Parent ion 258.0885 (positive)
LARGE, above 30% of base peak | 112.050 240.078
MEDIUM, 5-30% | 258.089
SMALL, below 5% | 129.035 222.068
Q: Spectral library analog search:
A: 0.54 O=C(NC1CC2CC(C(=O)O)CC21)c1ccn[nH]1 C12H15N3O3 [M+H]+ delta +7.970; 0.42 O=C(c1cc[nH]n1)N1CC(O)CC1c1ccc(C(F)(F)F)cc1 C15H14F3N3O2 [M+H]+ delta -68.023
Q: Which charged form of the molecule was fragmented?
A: [M+H]+
Q: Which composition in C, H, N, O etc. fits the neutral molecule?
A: C10H12FN3O4
Q: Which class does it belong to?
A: Nucleosides, nucleotides, and analogues > Nucleoside and nucleotide analogues > Cyclopentyl nucleosides
Q: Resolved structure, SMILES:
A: Nc1ccn(C2C(F)=C(CO)C(O)C2O)c(=O)n1
Q: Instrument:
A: Orbitrap ID-X
Q: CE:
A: NCE 20%
